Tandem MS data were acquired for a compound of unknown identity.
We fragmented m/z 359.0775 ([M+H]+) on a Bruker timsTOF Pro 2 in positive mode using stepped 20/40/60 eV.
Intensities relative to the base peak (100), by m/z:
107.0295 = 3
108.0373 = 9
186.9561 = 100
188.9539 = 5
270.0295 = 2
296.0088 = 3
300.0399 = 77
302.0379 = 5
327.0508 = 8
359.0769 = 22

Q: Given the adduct [M+H]+, what is the neutral mass? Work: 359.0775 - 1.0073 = 358.0702 Da.
The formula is C15H20BrFN2O2 (+2.8 ppm, RDBE 6).
Fragment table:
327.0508 C14H17BrFN2O+, loss of methanol (CH4O)
300.0399 C13H16BrFNO+, loss of C2H5NO
186.9561 C7H5BrF+, loss of C8H16N2O2
108.0373 C7H5F+, loss of C8H16BrN2O2
107.0295 C7H4F+, loss of C8H17BrN2O2
Fragment-to-structure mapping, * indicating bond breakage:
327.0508 *CC1(C(=O)NC)CCCN1Cc1c(F)cccc1Br
300.0399 *C1(COC)CCCN1Cc1c(F)cccc1Br
186.9561 *Cc1c(F)cccc1Br
108.0373 *Cc1c(*)cccc1F
Our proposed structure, CNC(=O)C1(COC)CCCN1Cc1c(F)cccc1Br, matches the formula C15H20BrFN2O2.
